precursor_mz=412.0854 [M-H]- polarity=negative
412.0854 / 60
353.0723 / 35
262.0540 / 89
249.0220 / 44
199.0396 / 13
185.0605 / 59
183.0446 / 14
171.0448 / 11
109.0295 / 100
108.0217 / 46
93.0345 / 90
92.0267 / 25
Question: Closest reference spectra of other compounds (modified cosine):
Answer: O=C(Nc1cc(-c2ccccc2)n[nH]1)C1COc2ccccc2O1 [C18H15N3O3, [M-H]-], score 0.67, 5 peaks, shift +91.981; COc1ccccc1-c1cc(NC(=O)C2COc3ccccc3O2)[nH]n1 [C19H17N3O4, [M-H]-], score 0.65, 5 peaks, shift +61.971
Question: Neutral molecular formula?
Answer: C21H19NO6S
Question: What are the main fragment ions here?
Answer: 262.0540 C13H12NO3S-; 109.0295 C6H5O2-; 93.0345 C6H5O-
Question: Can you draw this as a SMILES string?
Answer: COc1ccccc1Oc1ccc(S(=O)(=O)NCc2ccc(C(=O)O)cc2)cc1
Question: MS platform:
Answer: Orbitrap ID-X, MSn scans merged into one pseudo-MS2
Question: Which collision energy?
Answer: merged NCE 20/40/45/60
